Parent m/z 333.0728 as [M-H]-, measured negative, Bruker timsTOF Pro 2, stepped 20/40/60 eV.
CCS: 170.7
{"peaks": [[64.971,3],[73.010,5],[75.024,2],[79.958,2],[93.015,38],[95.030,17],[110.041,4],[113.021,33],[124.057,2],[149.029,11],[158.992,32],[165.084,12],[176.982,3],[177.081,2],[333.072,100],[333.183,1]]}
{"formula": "C13H16F2N2O4S", "precursor_ion": "C13H15F2N2O4S-", "fragments": "158.992 C6H4FO2S-, 113.021 C6H3F2-, 95.030 C6H4F-", "groups": "amide; alcohol; sulfonamide; benzene ring; piperidine; aryl fluoride", "smiles": "O=C(CNS(=O)(=O)c1c(F)cccc1F)N1CCC(O)CC1"}
